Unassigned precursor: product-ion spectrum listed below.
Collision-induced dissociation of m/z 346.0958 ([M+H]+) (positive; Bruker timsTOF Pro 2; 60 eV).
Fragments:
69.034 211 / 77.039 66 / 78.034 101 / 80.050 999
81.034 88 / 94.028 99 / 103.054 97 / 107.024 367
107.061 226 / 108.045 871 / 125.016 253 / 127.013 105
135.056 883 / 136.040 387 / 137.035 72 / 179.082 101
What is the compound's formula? C17H16ClN3O3
Any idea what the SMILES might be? O=C1NCCN(C(=O)c2ncoc2C2CC2)C1c1ccccc1Cl
What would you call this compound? 3-(2-chlorophenyl)-4-(5-cyclopropyl-1,3-oxazole-4-carbonyl)piperazin-2-one
